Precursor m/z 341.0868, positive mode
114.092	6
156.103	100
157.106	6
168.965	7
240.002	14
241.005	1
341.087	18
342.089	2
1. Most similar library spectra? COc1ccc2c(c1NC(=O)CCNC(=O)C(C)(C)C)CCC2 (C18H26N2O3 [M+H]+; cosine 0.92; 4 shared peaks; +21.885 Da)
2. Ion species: [M+H]+
3. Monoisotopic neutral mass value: 340.0786
4. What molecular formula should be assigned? C15H21BrN2O2
5. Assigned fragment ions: 240.002 C10H11BrNO+; 168.965 C7H6Br+; 156.103 C8H14NO2+; 114.092 C6H12NO+
6. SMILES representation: CC(C)(C)C(=O)NCCC(=O)NCc1ccc(Br)cc1
7. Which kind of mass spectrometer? Bruker timsTOF Pro 2
8. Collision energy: 20 eV
9. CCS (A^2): 182.2
